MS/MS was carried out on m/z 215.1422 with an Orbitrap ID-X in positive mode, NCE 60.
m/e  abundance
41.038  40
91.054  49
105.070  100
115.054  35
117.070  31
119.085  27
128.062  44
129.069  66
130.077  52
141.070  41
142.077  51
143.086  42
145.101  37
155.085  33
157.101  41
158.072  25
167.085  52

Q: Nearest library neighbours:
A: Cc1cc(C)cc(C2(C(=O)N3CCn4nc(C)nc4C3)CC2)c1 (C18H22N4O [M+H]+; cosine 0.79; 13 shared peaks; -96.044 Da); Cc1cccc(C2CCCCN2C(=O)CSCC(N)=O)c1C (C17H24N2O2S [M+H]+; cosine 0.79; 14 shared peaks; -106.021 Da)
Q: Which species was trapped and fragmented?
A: [M+H-2H2O]+
Q: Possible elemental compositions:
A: C10H23ClN4O (+0.1 ppm), C13H24F2S (-2.5 ppm), C15H22O3 (-3.4 ppm); 5 CHNOPSFCl formulas within 5 ppm
Q: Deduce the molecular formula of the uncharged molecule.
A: C15H22O3
Q: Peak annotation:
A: 167.085 C13H11+, 143.086 C11H11+, 142.077 C11H10+, 130.077 C10H10+, 129.069 C10H9+, 128.062 C10H8+, 105.070 C8H9+, 91.054 C7H7+
Q: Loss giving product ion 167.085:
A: C2H8O
Q: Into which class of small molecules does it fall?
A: Lipids and lipid-like molecules > Prenol lipids
Q: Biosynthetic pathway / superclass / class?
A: Terpenoids; Sesquiterpenoids
Q: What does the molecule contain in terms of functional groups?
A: ketone; alcohol
Q: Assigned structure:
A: CC1=CC(=O)C(=C(C)C)CC2(O)C1CCC2(C)O
Q: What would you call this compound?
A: Procurcumadiol
